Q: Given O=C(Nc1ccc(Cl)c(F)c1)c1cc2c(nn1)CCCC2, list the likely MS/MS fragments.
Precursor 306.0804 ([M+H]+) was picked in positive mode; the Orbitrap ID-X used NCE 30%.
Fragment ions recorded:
79.0541/3
105.0697/13
133.0759/3 (C8H9N2+)
135.0915/2 (C8H11N2+)
179.0816/20
288.0700/8 (C15H12ClFN3+)
306.0804/100 (C15H14ClFN3O+)
